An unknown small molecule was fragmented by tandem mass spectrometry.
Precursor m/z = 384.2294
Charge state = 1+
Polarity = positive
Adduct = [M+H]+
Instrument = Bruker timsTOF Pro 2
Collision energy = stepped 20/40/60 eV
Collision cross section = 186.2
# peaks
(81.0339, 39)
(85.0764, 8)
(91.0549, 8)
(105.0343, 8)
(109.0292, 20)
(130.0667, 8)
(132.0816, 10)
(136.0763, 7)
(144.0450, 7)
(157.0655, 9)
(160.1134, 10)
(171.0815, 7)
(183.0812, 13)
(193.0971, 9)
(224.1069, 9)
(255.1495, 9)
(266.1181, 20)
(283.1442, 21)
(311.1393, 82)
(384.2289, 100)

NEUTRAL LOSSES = C4H11N (diethylamine) to 311.1393
FORMULA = C22H29N3O3
SMILES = CCN(CC)Cc1ccc(C(=O)N2CCCNC(=O)C2Cc2ccccc2)o1
